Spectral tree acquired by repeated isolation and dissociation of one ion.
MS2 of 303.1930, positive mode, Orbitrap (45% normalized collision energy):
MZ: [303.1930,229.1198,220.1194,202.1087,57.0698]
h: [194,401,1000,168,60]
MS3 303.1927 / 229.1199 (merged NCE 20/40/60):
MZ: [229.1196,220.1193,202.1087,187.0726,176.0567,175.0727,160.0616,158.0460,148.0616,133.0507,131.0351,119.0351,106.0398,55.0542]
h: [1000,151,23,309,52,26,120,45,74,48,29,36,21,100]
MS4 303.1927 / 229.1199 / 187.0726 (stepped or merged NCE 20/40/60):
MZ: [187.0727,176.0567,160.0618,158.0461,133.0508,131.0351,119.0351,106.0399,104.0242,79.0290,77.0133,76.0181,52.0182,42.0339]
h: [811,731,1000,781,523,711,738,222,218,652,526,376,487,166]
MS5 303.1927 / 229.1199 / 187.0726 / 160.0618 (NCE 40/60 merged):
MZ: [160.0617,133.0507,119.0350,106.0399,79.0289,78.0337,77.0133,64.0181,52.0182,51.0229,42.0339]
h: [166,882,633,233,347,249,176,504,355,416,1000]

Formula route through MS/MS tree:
C15H23N6O+, minus C4H10O gives C11H13N6+, minus C3H6 gives C8H7N6+, minus CHN gives C7H6N5+
Ion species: [M+H]+. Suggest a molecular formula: C15H22N6O. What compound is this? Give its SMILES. n1cc2c(N3CCCC3)nc(C(=O)NCC(C)C)nc2n1C.
